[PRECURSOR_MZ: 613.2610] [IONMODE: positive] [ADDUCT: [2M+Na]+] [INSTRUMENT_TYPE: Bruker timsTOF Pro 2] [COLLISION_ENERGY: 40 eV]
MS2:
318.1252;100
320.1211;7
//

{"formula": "C14H21N3O2S"}
